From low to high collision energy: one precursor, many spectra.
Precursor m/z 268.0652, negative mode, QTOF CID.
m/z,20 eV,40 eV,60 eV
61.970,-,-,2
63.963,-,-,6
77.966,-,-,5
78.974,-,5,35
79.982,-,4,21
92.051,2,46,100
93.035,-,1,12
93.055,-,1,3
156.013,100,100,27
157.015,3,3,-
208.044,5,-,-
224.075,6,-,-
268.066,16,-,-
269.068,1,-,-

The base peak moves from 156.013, C6H6NO2S-, at the lowest energy to 92.051, C6H6N-, at the highest.
1. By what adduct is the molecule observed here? [M-H]-
2. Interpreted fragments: 156.013 C6H6NO2S-; 93.035 C6H5O-; 92.051 C6H6N-; 79.982 H2NO2S-; 78.974 HNO2S-
3. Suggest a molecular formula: C12H15NO4S
4. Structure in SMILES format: O=C(O)CC1(NS(=O)(=O)c2ccccc2)CCC1
